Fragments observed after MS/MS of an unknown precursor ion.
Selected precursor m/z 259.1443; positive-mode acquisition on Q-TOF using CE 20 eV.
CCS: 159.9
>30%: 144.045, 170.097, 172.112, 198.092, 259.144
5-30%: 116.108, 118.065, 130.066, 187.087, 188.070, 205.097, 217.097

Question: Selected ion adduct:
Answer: [M+H]+
Question: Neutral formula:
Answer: C15H18N2O2
Question: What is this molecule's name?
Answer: 1-(cyclopropylmethyl)-N-(2-hydroxyethyl)-1H-indole-2-carboxamide
Question: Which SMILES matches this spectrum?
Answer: O=C(NCCO)c1cc2ccccc2n1CC1CC1
